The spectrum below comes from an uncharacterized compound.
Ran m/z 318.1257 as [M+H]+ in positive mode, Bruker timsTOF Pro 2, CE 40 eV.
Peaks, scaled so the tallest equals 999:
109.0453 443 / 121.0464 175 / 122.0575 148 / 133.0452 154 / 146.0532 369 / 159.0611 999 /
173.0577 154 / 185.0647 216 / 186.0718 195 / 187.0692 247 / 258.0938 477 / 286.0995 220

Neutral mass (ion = [M+H]+): 318.1257 - 1.0073 = 317.1184 Da.
51 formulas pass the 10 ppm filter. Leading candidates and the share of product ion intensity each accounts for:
C9H16FN9OS +0.5 ppm, 96%
C16H16FN3O3 +2.7 ppm, 100%
C10H17FN7O2P +5.9 ppm, 92%
C9H13F2N9O2 +7.6 ppm, 92%
Scoring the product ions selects C16H16FN3O3 (mass error +2.7 ppm, RDBE 10).
Explained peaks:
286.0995 C15H13FN3O2+, loss of methanol (CH4O)
146.0532 C10H7F+, loss of C6H10N3O3
133.0452 C9H6F+, loss of C7H11N3O3
121.0464 C8H6F+, loss of C8H11N3O3
109.0453 C7H6F+, loss of C9H11N3O3; fluorobenzyl
Rough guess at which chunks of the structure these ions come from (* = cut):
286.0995 *C(=O)c1ccc(N2CCOC(c3ccc(F)cc3)C2)nn1
121.0464 *CC(*)c1ccc(F)cc1
109.0453 *C(*)c1ccc(F)cc1
So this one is methyl 6-[2-(4-fluorophenyl)morpholin-4-yl]pyridazine-3-carboxylate, C16H16FN3O3, with SMILES COC(=O)c1ccc(N2CCOC(c3ccc(F)cc3)C2)nn1.
